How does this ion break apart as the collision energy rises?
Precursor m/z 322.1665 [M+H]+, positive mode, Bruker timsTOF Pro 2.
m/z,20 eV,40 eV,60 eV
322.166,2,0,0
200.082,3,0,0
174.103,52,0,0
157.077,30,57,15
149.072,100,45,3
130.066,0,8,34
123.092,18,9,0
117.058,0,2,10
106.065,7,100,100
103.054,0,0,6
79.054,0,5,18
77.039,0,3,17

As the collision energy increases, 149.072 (C8H9N2O+) gives way to 106.065 (C7H8N+) as the dominant ion.
FRAGMENTS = 174.103 C10H12N3+; 157.077 C10H9N2+; 149.072 C8H9N2O+; 123.092 C7H11N2+; 106.065 C7H8N+; 79.054 C6H7+; 77.039 C6H5+
FORMULA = C18H19N5O
SMILES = Cc1cccnc1CNC(=O)NCc1ccccc1-n1cccn1
